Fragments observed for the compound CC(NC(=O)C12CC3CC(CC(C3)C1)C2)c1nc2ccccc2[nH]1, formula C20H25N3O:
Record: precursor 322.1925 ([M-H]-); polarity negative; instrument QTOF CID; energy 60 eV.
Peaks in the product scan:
178.1239 <0.629> (C11H16NO-)
143.0618 <1.000> (C9H7N2-)
141.0452 <0.037> (C9H5N2-)
117.0462 <0.224> (C7H5N2-)
